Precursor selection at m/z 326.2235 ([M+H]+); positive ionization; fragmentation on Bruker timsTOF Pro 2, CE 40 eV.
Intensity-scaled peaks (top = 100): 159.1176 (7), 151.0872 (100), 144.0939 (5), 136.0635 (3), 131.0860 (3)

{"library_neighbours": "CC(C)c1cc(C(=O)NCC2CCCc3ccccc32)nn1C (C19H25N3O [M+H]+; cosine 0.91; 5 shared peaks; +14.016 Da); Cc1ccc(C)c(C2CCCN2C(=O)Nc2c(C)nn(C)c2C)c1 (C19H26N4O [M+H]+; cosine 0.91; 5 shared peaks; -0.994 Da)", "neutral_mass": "325.2154", "formula": "C20H27N3O", "smiles": "Cn1nc(C(=O)N2CCCC2c2cc(C)ccc2C)cc1C(C)C"}
